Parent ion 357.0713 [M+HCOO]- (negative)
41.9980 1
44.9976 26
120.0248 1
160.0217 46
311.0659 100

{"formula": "C17H13FN2OS", "precursor_ion": "C18H14FN2O3S-", "fragments": "311.0659 C17H12FN2OS-", "neutral_losses": "CH2O2 (formic acid from the adduct) to 311.0659", "groups": "amide, benzene ring, pyridine, thiophene, aryl fluoride", "smiles": "c1(-c2ccc(C(=O)NCc3ccc(F)cc3)cn2)ccsc1", "name": "N-[(4-FLUOROPHENYL)METHYL]-6-(THIOPHEN-3-YL)PYRIDINE-3-CARBOXAMIDE", "instrument": "Orbitrap ID-X", "collision_energy": "merged NCE 15/20/60"}
